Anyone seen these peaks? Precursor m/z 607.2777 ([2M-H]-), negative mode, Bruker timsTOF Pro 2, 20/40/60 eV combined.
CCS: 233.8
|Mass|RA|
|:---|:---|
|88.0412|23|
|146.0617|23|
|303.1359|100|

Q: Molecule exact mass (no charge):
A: 304.1423
Q: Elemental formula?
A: C16H20N2O4
Q: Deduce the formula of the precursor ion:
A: C32H39N4O8-
Q: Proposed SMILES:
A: CN(CC(=O)O)C(=O)CCCN1C(=O)CCc2ccccc21
